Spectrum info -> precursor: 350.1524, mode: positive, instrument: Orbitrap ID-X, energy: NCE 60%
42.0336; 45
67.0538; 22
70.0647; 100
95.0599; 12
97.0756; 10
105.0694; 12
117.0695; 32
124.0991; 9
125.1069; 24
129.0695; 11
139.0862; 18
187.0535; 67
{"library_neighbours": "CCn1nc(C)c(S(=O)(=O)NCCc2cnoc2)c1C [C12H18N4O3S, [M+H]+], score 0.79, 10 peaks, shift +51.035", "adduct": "[M+H]+", "neutral_mass": "349.1460", "formula": "C17H23N3O3S", "fragments": "187.0535 C7H11N2O2S+; 129.0695 C10H9+; 125.1069 C7H13N2+; 117.0695 C9H9+; 105.0694 C8H9+; 95.0599 C5H7N2+; 70.0647 C4H8N+; 42.0336 C2H4N+", "smiles": "CCn1nc(C)c(S(=O)(=O)NCC2Cc3ccccc3CO2)c1C"}
